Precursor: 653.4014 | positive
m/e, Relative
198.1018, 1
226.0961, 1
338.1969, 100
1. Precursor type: [2M+Na]+
2. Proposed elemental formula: C17H25N5O
3. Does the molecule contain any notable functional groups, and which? amide; tertiary amine; benzene ring; piperazine; imidazole
4. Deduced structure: N1(C)CCN(CC(=O)NCc2nc3ccccc3n2CC)CC1
5. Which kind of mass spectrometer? Bruker timsTOF Pro 2
6. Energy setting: 60 eV
7. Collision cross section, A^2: 264.2
